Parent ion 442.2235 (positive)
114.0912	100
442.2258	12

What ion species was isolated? [M+H]+. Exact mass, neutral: 441.2165. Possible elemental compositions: C26H27N5O2 (-0.6 ppm), C20H32ClF4N3O (-1.8 ppm), C15H29F2N7O6 (+3.4 ppm), C13H31F4N7O3S (+3.9 ppm); 53 CHNOPSFCl formulas within 5 ppm. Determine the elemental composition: C26H27N5O2. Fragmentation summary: 114.0912 C6H12NO+. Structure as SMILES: C1CN(CCOc2ccc3c(-c4c(-c5ccccn5)nn5c4CCC5)ccnc3c2)CCO1. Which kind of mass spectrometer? Orbitrap ID-X. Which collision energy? NCE 20.
